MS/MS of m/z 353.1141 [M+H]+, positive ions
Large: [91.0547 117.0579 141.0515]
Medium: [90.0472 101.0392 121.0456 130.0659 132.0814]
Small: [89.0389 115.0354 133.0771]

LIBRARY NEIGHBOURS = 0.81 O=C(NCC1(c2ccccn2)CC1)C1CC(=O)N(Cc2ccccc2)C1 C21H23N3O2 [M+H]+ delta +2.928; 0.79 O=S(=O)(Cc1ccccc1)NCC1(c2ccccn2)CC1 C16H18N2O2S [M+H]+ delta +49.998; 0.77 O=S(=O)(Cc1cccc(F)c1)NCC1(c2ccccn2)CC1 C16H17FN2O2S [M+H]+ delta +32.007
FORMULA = C17H18F2N2O2S
SMILES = c1cccnc1C1(CNS(=O)(=O)Cc2ccc(C(F)F)cc2)CC1
INSTRUMENT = Bruker timsTOF Pro 2
COLLISION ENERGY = 60 eV
CCS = 175.1
